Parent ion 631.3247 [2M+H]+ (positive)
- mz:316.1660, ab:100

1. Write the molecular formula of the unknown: C17H21N3O3
2. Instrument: Bruker timsTOF Pro 2
3. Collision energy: 20 eV
4. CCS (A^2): 248.2
